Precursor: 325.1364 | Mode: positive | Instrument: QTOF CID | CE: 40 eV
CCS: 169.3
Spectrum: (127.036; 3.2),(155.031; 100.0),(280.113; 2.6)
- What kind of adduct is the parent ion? [M+H]+
- What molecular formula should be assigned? C16H18F2N2O3
- Deduced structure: Cc1cc(F)c(C(=O)N2CC3COCCC3(C(N)=O)C2)c(F)c1
